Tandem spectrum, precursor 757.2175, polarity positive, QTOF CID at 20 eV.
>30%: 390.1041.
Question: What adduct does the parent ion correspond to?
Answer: [2M+Na]+
Question: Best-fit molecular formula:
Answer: C17H16F3N3O3
Question: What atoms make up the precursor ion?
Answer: C34H32F6N6NaO6+
